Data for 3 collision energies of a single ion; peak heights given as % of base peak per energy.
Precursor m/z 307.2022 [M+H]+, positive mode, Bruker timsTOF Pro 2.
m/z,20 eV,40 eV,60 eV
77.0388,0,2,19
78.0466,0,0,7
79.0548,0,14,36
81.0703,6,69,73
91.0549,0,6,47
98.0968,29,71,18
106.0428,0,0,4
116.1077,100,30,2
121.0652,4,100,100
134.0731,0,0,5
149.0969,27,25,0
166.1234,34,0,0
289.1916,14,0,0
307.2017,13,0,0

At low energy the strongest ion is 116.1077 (C6H14NO+), but at high energy 121.0652 (C8H9O+) outgrows it.
FORMULA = C17H26N2O3
SMILES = c1cc(CC(C)NC(=O)NCC2CCCC2O)cc(OC)c1
